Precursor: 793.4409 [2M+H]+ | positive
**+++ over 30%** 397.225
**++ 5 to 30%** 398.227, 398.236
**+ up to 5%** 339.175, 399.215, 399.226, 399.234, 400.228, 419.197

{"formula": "C22H28N4O3", "precursor_ion": "C44H57N8O6+", "instrument": "Bruker timsTOF Pro 2", "collision_energy": "20 eV", "ccs": "289.5"}
